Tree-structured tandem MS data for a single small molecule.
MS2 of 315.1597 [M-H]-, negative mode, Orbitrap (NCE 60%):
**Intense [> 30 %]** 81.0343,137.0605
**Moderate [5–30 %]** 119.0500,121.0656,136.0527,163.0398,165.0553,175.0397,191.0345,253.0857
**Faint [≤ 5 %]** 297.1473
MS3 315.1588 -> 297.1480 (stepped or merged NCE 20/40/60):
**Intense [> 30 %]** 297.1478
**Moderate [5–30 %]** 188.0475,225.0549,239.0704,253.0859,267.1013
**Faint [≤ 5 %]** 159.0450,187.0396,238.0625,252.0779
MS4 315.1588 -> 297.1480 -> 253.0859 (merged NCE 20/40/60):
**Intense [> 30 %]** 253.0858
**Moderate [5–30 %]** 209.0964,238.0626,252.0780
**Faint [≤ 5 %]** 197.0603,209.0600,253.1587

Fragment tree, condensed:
C19H23O4- -(H2O)-> C19H21O3- -(C3H8)-> C16H13O3-
- Formula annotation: C19H24O4
- Which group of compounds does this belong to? Organooxygen compounds / Carbonyl compounds
- Anyone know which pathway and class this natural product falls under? Polyketides / Aromatic polyketides
- Enter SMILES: CCC(C)C=C(C)C=CC(=O)Cc1cc(O)c(C)c(O)c1C=O
- What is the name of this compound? 6-[(3E,5E,7S)-5,7-dimethyl-2-oxonona-3,5-dienyl]-2,4-dihydroxy-3-methylbenzaldehyde
